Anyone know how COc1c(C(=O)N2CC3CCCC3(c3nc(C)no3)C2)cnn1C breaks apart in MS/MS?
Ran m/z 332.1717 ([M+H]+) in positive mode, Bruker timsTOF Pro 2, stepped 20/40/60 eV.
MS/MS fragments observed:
123.020 6
124.027 28
139.051 100
220.109 4
332.172 7
